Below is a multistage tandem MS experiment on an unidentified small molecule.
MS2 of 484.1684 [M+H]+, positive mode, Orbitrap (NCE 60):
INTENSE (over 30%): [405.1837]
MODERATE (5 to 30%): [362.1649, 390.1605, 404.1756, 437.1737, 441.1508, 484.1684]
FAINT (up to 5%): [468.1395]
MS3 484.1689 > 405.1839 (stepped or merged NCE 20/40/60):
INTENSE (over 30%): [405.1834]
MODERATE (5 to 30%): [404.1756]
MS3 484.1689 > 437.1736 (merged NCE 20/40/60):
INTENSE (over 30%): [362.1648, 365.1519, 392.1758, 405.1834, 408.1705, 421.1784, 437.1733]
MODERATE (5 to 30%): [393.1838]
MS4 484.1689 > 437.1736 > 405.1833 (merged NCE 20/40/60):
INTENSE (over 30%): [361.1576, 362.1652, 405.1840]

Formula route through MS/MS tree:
C28H26N3O3S+ -(CH3O2S)-> C27H23N3O+
C28H26N3O3S+ -(CH3S)-> C27H23N3O3+ -(O2)-> C27H23N3O+
Write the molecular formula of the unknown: C28H25N3O3S. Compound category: Imidazoles. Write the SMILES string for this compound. COc1ccc2cc(-c3c(-c4ccncc4)nc(-c4ccc(S(C)(=O)=O)cc4C)n3C)ccc2c1.
